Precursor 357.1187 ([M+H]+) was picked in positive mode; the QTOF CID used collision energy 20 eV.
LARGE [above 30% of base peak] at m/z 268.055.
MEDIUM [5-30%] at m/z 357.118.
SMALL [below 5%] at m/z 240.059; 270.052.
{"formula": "C17H19ClF2N2O2", "fragments": "268.055 C13H12ClFNO2+", "smiles": "O=C(Cc1c(Cl)cccc1C(=O)N1CCC(F)C1)N1CCC(F)C1"}
